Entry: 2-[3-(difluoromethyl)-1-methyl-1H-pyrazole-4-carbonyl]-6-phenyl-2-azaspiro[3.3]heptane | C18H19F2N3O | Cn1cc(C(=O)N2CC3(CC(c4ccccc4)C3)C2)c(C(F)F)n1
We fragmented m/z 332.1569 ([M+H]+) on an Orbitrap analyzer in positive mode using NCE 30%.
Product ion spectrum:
+++, >30%: 91.054 [C7H7+] 129.070 [C10H9+] 168.057 [C7H7FN3O+] 312.151 [C18H19FN3O+] | ++, 5-30%: 84.080 [C5H10N+] 115.054 [C9H7+] 136.050 [C6H6N3O+] 141.046 [C6H6FN2O+] 150.066 [C7H8N3O+] 155.085 [C12H11+] 156.057 [C6H7FN3O+] 157.101 [C12H13+] 159.036 [C6H5F2N2O+] 208.079 292.144 [C18H18N3O+] 332.157 [C18H20F2N3O+]
